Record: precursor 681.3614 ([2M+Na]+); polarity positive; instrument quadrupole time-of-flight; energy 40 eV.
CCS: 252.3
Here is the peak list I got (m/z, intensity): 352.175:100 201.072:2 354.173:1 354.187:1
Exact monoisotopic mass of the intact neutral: 329.1852
Formula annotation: C17H23N5O2
